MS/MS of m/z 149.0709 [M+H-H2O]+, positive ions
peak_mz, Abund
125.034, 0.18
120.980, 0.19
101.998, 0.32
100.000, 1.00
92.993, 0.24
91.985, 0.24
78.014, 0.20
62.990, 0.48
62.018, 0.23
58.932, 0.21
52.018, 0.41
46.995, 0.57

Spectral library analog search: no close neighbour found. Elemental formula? C8H10N2O2. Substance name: 5,6,7,8-tetrahydroimidazo[1,2-a]pyridine-2-carboxylic acid. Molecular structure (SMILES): O=C(O)c1cn2c(n1)CCCC2. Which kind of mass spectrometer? Orbitrap ID-X. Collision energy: 60% (normalized).
